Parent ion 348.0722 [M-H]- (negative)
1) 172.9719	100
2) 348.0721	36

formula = C16H20BrN3O
fragments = 172.9719 C5H6BrN2-
smiles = Cc1ccc(NC(=O)CC(C)n2nc(C)c(Br)c2C)cc1
instrument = Bruker timsTOF Pro 2
collision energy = 20 eV
ccs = 184.0
